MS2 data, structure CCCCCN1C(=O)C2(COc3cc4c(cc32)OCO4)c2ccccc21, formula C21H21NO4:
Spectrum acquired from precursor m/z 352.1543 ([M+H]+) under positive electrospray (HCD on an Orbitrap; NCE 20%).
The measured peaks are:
ABUNDANT [over 30%]: 137.023 [C7H5O3+],352.154 [C21H22NO4+] | LESS ABUNDANT [5 to 30%]: 215.131 [C14H17NO+],282.076 [C16H12NO4+] | LOW ABUNDANCE [up to 5%]: 252.066 [C15H10NO3+],322.144 [C20H20NO3+]
